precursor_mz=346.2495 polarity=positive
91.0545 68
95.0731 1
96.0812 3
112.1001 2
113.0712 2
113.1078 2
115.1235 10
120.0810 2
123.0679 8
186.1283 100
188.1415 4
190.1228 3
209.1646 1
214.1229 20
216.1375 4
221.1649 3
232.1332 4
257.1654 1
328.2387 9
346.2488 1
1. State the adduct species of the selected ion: [M+H]+
2. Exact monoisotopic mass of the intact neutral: 345.2416
3. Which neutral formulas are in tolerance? C20H31N3O2 (+1.7 ppm), C15H32ClN7 (+4.2 ppm), C15H31F4N3O (+5.5 ppm), C18H30F3N3 (+8.8 ppm), C25H31N (-9.9 ppm); 15 CHNOPSFCl formulas within 10 ppm
4. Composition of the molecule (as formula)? C20H31N3O2
5. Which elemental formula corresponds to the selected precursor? C20H32N3O2+
6. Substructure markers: 91.0545 = benzyl/tropylium
7. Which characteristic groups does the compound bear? amide, alcohol, tertiary amine, benzene ring, piperidine
8. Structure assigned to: 2-(1-benzyl-3-hydroxypiperidin-3-yl)-1-(4-methyl-1,4-diazepan-1-yl)ethan-1-one
9. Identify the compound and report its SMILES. OC1(CC(=O)N2CCCN(C)CC2)CCCN(Cc2ccccc2)C1
10. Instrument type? Bruker timsTOF Pro 2
11. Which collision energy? 40 eV
12. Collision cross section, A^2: 183.4
